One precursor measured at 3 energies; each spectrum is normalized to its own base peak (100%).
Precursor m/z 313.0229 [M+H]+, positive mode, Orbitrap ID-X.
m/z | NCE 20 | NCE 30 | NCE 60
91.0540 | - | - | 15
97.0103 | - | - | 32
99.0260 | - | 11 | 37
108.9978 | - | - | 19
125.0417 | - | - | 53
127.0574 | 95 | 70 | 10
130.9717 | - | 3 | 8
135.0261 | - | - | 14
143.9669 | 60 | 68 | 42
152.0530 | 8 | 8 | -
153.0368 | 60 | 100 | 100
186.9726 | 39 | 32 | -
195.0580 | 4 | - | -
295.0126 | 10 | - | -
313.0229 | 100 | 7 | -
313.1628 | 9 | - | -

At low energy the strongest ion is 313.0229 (C13H14ClN2OS2+), but at high energy 153.0368 (C8H9OS+) outgrows it.
Formula	C13H13ClN2OS2
Smiles	CCc1c(C(=O)NN=Cc2ccc(Cl)s2)csc1C
